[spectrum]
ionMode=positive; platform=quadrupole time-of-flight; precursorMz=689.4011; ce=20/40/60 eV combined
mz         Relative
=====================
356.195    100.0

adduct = [2M+Na]+
neutral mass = 333.2052
formula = C18H27N3O3
precursor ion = C36H54N6NaO6+
